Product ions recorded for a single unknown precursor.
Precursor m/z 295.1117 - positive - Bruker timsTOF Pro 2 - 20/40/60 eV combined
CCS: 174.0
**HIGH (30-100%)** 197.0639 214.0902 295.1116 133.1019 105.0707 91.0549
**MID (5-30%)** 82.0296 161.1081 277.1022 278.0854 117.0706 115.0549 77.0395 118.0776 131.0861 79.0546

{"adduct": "[M+H]+", "neutral_mass": "294.1038", "precursor_ion": "C14H19N2O3S+", "fragments": "278.0854 C14H16NO3S+, 277.1022 C14H17N2O2S+, 214.0902 C10H16NO2S+, 197.0639 C10H13O2S+, 133.1019 C10H13+, 117.0706 C9H9+, 115.0549 C9H7+, 82.0296 C4H4NO+", "neutral_losses": "H3N (ammonia) to 278.0854; H2O (water) to 277.1022", "formula": "C14H18N2O3S", "name": "4-tert-butyl-N-[(1,3-oxazol-4-yl)methyl]benzene-1-sulfonamide", "smiles": "CC(C)(C)c1ccc(S(=O)(=O)NCc2cocn2)cc1"}
